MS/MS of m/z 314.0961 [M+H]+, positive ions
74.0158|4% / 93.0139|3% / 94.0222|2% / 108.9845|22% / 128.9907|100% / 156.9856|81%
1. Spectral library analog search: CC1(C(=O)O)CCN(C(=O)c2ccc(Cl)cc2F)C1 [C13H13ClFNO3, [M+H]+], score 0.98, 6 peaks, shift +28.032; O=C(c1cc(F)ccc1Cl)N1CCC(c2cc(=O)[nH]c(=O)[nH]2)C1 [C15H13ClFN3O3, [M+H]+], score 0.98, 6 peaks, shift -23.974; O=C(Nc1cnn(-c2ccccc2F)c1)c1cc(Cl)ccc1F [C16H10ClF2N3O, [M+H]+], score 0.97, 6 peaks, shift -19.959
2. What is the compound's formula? C15H17ClFNO3
3. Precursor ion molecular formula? C15H18ClFNO3+
4. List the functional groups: carboxylic acid, amide, benzene ring, piperidine, aryl fluoride, aryl chloride
5. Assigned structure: O=C(O)CCC1CCCCN1C(=O)c1ccc(Cl)cc1F
6. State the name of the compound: 3-[1-(4-chloro-2-fluorobenzoyl)piperidin-2-yl]propanoic acid
7. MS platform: Bruker timsTOF Pro 2
8. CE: 60 eV
9. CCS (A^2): 165.6
